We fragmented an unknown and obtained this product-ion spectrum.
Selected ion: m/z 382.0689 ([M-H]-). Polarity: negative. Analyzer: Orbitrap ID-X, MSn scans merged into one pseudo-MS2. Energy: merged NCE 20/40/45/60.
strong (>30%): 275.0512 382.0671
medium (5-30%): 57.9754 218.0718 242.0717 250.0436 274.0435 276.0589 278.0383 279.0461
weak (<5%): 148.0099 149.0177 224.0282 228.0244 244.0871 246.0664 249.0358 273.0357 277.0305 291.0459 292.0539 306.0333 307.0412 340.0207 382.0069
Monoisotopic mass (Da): 383.0762
Calculated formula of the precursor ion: C19H16N3O2S2-
Can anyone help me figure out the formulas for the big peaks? 276.0589 C16H10N3S-, 274.0435 C16H8N3S-
Deduce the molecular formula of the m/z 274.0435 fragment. C16H8N3S-
Which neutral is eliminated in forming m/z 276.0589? C3H6O2S
Predicted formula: C19H17N3O2S2
Sum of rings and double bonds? 13
What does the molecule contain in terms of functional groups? sulfone, aniline nitrogen, benzene ring, pyridine, thiazole
SMILES: CC(C)S(=O)(=O)c1ccc2nccc(Nc3ccc4scnc4c3)c2c1
